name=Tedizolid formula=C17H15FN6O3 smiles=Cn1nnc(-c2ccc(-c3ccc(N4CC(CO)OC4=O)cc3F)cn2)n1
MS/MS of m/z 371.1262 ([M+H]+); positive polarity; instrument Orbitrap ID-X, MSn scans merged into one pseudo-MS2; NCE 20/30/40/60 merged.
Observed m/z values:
30-100%: m/z 343.120
5-30%: m/z 172.056 [C11H7FN+]	174.071 [C11H9FN+]	199.066 [C12H8FN2+]	201.082 [C12H10FN2+]	213.082 [C13H10FN2+]	269.119	288.090	303.077 [C16H8FN6+]	314.093	316.109	371.126 [C17H16FN6O3+]
